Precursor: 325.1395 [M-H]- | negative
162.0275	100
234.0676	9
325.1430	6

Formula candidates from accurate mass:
C14H17F3N6 (+0.3 ppm), C14H27ClO6 (-8.7 ppm), C10H22N4O8 (+9.2 ppm), C12H19FN8S (+9.3 ppm); 43 CHNOPSFCl formulas within 10 ppm
Write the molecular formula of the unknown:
C14H17F3N6
Assigned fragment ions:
162.0275 C5H3F3N3-
Groups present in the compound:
pyrimidine, trifluoromethyl
Structure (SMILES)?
CC(C)c1nnc2n1CC(Nc1nccc(C(F)(F)F)n1)CC2
MS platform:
Bruker timsTOF Pro 2
Collision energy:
40 eV
Collision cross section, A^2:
188.9
